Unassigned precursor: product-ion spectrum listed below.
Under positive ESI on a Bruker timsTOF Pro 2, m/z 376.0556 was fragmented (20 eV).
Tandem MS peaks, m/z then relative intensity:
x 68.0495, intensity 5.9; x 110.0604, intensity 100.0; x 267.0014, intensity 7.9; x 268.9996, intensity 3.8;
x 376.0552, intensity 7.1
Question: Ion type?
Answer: [M+H]+
Question: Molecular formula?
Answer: C14H18ClN3O3S2
Question: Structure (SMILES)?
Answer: Cc1noc(C)c1CN1CCN(S(=O)(=O)c2ccc(Cl)s2)CC1
